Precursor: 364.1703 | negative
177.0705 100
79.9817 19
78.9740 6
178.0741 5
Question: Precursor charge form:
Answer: [M-H]-
Question: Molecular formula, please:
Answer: C18H27N3O3S
Question: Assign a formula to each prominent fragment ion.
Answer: 177.0705 C6H13N2O2S-, 79.9817 H2NO2S-, 78.9740 HNO2S-
Question: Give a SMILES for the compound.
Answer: NS(=O)(=O)CC1CCN(C(=O)NCC2CCCc3ccccc32)CC1
Question: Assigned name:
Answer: 4-(sulfamoylmethyl)-N-[(1,2,3,4-tetrahydronaphthalen-1-yl)methyl]piperidine-1-carboxamide
Question: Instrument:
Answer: Bruker timsTOF Pro 2
Question: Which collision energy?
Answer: 40 eV
Question: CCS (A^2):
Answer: 191.3
